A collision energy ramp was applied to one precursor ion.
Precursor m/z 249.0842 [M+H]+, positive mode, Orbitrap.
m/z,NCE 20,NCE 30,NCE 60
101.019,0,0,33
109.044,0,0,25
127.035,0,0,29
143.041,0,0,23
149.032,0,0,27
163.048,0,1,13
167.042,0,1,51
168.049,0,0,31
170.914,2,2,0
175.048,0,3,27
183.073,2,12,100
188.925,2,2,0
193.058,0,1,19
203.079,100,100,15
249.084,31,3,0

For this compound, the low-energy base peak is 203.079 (C9H10F3N2+) and the high-energy base peak is 183.073 (C9H9F2N2+).
Exercise: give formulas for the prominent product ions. 203.079 C9H10F3N2+, 193.058 C7H8F3N2O+, 183.073 C9H9F2N2+, 175.048 C7H6F3N2+, 168.049 C8H6F2N2+, 167.042 C5H6F3N2O+, 163.048 C6H6F3N2+, 149.032 C5H4F3N2+
Suggest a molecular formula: C10H11F3N2O2
Assigned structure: CC(C(=O)O)n1nc(C(F)(F)F)cc1C1CC1
